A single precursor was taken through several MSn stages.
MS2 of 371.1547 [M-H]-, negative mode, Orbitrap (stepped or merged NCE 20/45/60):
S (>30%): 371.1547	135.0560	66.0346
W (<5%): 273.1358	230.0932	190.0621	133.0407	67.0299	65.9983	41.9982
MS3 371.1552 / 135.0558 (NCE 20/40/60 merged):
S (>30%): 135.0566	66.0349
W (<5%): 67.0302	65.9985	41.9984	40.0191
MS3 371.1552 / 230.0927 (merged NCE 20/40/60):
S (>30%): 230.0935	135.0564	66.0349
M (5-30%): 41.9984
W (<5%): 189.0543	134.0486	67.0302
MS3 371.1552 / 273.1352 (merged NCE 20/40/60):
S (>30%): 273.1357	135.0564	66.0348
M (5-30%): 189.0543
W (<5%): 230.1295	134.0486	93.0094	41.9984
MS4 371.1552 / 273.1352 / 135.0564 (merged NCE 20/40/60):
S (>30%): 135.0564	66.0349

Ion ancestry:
C19H23N4O2S-, minus C12H16N2OS gives C7H7N2O-
C19H23N4O2S-, minus C7H11NS gives C12H12N3O2-
C19H23N4O2S-, minus C5H6S gives C14H17N4O2-, minus C7H10N2O gives C7H7N2O-
FORMULA: C19H24N4O2S
SMILES: c1(CN2CCC(CNC(=O)c3cc(=O)[nH]c(C4CC4)n3)CC2)cccs1
